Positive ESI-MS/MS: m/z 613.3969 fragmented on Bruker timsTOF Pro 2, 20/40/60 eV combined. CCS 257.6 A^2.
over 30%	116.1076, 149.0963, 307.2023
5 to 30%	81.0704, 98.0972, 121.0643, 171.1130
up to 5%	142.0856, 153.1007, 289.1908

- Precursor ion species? [2M+H]+
- Which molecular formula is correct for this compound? C17H26N2O3
- Write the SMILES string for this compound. CCOc1ccc(CNC(=O)NCC2CCCC2O)cc1C
